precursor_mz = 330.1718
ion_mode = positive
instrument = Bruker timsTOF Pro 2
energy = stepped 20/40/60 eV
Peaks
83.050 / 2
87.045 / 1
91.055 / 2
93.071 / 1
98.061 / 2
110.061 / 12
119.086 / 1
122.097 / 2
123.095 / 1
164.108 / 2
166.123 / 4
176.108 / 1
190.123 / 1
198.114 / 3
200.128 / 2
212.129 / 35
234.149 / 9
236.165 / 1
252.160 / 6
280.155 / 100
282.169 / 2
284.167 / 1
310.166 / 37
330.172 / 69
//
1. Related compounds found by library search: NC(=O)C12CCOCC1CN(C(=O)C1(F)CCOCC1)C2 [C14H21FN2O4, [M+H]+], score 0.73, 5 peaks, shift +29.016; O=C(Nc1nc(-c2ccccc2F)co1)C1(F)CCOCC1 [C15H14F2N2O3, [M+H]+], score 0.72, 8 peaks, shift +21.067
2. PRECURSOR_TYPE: [M+H]+
3. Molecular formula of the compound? C16H24FNO5
4. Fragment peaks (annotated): 310.166 C16H24NO5+; 234.149 C14H20NO2+; 166.123 C10H16NO+
5. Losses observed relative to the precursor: FH (hydrogen fluoride) to 310.166
6. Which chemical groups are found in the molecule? carboxylic acid, amide, piperidine
7. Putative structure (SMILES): O=C(O)C1CCC(C2CCN(C(=O)C3(F)CCOCC3)CC2)O1
8. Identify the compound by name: (2R,5S)-5-[1-(4-fluorooxane-4-carbonyl)piperidin-4-yl]oxolane-2-carboxylic acid
